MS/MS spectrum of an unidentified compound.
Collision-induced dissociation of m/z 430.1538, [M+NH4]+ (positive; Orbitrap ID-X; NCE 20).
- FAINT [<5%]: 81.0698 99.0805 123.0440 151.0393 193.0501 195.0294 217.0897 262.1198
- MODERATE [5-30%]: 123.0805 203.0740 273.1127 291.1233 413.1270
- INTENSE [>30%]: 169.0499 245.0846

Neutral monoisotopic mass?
412.1192
Give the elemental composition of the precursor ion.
C19H28NO8S+
Peak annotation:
413.1270 C19H25O8S+, 291.1233 C16H19O5+, 273.1127 C16H17O4+
State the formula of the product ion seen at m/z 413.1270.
C19H25O8S+
Neutral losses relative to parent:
H3N (ammonia from the adduct) to 413.1270
Based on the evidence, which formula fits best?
C19H24O8S
In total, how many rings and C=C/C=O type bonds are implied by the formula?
8
Assigned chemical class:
Phenylpropanoids and polyketides > Macrolides and analogues
Natural-product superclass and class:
Polyketides / Macrolides / Zearalenones
Functional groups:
carboxylic acid; lactone; ketone; phenol; alcohol; thioether; benzene ring
Exam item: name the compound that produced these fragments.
Sumalarin C
Report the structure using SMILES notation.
CC1CCCC(SCC(O)C(=O)O)CC(=O)c2c(O)cc(O)cc2CC(=O)O1
